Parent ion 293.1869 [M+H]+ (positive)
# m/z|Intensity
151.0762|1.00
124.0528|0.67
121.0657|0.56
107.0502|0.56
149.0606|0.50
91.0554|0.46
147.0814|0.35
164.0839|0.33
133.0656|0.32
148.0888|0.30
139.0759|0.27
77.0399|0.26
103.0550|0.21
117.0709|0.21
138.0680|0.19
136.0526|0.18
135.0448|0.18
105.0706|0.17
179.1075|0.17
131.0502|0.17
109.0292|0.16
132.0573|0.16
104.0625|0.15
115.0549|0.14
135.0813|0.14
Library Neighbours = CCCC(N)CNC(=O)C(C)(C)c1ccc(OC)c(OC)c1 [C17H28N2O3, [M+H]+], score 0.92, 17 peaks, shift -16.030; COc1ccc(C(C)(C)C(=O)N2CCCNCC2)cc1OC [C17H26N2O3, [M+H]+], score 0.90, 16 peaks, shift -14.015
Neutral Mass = 292.1787
Formula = C16H24N2O3
Fragments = 124.0528 C7H8O2+; 121.0657 C8H9O+; 107.0502 C7H7O+
Rdbe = 6
Smiles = COc1ccc(C(C)(C)C(=O)N2CCC(N)C2)cc1OC
Instrument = Bruker timsTOF Pro 2
Collision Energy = 60 eV
Ccs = 170.8
